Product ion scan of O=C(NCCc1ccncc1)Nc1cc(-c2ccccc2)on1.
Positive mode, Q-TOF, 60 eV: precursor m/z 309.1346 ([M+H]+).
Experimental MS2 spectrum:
+++ (over 30%): 106.066 [C7H8N+] | ++ (5 to 30%): 77.039 [C6H5+] 78.034 [C5H4N+] 79.055 [C6H7+] 93.058 [C6H7N+] | + (up to 5%): 80.050 [C5H6N+] 91.055 [C7H7+] 116.050 [C8H6N+]
